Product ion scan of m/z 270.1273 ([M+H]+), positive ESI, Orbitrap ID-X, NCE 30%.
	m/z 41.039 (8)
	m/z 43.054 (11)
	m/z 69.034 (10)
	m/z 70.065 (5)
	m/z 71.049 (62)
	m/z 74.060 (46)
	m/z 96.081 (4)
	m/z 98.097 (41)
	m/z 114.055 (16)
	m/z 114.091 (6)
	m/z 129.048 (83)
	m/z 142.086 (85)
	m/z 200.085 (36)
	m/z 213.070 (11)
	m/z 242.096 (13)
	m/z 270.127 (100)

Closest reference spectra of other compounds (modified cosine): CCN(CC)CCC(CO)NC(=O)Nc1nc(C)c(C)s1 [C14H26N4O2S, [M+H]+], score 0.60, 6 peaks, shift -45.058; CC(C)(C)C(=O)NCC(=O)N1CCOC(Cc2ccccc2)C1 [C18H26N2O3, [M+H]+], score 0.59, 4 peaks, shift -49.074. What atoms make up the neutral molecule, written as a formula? C12H19N3O2S. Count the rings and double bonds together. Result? 5. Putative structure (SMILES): CCN(C(=O)c1nnc(C(C)C)s1)C1CCOC1.
